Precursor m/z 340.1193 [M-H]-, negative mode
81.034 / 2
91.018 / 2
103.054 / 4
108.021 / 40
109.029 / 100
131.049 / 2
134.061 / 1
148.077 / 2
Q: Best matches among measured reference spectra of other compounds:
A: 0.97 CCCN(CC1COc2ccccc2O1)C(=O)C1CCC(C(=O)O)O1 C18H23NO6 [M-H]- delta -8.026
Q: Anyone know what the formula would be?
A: C19H19NO5
Q: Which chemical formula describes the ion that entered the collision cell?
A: C19H18NO5-
Q: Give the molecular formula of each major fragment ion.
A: 109.029 C6H5O2-; 108.021 C6H4O2-; 103.054 C8H7-
Q: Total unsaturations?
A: 11
Q: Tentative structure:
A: O=C(CCc1ccccc1C(=O)O)NCC1COc2ccccc2O1
Q: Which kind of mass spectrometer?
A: Bruker timsTOF Pro 2
Q: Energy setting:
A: 60 eV
Q: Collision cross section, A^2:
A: 192.7
